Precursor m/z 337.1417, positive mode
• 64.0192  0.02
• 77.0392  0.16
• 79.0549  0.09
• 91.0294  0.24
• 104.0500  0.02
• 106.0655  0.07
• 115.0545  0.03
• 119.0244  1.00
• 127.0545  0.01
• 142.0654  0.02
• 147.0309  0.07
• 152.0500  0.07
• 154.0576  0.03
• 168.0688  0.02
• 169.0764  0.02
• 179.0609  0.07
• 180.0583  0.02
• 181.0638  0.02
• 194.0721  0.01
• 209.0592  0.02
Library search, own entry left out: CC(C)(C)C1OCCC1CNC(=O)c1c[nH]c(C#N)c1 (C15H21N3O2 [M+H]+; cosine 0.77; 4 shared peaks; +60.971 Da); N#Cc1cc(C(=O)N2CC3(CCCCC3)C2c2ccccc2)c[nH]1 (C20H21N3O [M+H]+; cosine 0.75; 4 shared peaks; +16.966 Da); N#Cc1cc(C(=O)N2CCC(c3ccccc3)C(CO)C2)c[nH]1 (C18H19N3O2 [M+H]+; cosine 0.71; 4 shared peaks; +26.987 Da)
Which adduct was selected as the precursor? [M+H]+
Give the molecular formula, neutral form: C17H16N6O2
Fragment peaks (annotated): 147.0309 C6H3N4O+; 106.0655 C7H8N+; 77.0392 C6H5+
Class-specific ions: 77.0392 = phenyl
Annotated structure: Cc1ccc(C(=O)NC2CC2)cc1NC(=O)c1cnc2[nH]nnc2c1
MS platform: Bruker timsTOF Pro 2
CE: 60 eV
CCS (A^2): 189.7
